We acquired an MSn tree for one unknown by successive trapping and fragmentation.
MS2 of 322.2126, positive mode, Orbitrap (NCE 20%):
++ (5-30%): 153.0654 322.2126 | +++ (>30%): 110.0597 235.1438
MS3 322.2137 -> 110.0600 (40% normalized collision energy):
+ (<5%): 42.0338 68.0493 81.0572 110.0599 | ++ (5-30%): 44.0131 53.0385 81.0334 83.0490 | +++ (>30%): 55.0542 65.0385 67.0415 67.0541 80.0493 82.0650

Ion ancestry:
C17H28N3O3+ -(C11H20N2O2)-> C6H8NO+
{"adduct": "[M+H]+", "formula": "C17H27N3O3", "smiles": "O=C(NCC(c1ccco1)N1CCOCC1)NC1CCCCC1"}
